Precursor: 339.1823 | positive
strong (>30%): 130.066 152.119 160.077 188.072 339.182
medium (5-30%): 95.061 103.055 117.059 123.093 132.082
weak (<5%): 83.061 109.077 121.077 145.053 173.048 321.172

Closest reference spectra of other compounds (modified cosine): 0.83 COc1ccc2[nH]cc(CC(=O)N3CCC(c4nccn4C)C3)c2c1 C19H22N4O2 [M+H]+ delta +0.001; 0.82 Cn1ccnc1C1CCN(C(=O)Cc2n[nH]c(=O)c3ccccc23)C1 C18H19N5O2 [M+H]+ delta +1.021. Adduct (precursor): [M+H]+. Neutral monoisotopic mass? 338.1743. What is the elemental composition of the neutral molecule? C19H22N4O2. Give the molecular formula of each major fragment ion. 188.072 C11H10NO2+, 160.077 C10H10NO+, 152.119 C8H14N3+, 130.066 C9H8N+, 123.093 C7H11N2+. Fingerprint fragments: 130.066 = indolylmethyl (quinolinium). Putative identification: 2-(4-methoxy-1H-indol-3-yl)-1-[3-(1-methyl-1H-imidazol-2-yl)pyrrolidin-1-yl]ethan-1-one. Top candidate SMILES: COc1cccc2[nH]cc(CC(=O)N3CCC(c4nccn4C)C3)c12. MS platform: Bruker timsTOF Pro 2. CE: stepped 20/40/60 eV. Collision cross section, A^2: 174.3.
